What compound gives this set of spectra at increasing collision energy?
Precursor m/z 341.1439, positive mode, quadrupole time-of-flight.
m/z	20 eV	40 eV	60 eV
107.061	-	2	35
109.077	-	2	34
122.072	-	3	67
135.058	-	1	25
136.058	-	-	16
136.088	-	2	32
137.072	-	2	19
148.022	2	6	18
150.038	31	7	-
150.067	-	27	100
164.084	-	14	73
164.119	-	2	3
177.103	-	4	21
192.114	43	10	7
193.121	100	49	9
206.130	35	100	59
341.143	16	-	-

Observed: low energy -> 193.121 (C10H15N3O+) base peak; high energy -> 150.067 (C7H8N3O+) base peak.
{"adduct": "[M+H]+", "fragments": "206.130 C11H16N3O+; 193.121 C10H15N3O+; 192.114 C10H14N3O+; 177.103 C10H13N2O+; 150.067 C7H8N3O+; 150.038 C8H8NS+; 148.022 C8H6NS+; 137.072 C7H9N2O+", "formula": "C18H20N4OS", "name": "6-[(1,3-benzothiazol-2-yl)methyl]-2-propyl-2H,3H,5H,6H,7H,8H-pyrido[4,3-c]pyridazin-3-one", "smiles": "CCCn1nc2c(cc1=O)CN(Cc1nc3ccccc3s1)CC2"}
